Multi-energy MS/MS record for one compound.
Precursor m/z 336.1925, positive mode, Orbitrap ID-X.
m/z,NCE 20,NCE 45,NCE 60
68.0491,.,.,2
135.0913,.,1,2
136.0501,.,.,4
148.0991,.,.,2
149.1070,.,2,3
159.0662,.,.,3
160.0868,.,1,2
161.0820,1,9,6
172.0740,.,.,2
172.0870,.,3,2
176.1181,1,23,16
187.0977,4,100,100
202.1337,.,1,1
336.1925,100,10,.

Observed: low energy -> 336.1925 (C18H22N7+) base peak; high energy -> 187.0977 (C10H11N4+) base peak.
1. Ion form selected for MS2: [M+H]+
2. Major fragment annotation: 187.0977 C10H11N4+, 176.1181 C10H14N3+
3. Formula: C18H21N7
4. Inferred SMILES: Cc1nc(C2CC2)cc(N2CCN(c3nccn4nccc34)CC2)n1
